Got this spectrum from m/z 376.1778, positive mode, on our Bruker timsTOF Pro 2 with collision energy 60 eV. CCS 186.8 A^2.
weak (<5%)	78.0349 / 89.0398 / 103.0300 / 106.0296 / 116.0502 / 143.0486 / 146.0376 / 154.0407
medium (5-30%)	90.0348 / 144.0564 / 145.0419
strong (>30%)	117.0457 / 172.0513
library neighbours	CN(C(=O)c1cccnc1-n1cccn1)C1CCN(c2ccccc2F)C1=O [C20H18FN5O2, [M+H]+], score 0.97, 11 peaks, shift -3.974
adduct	[M+H]+
formula	C21H21N5O2
fragments	172.0513 C9H6N3O+; 145.0419 C8H5N2O+; 144.0564 C8H6N3+; 117.0457 C7H5N2+; 116.0502 C8H6N+; 90.0348 C6H4N+; 89.0398 C7H5+; 78.0349 C5H4N+
smiles	CN(C(=O)c1cccnc1-n1cccn1)C1CCN(Cc2ccccc2)C1=O
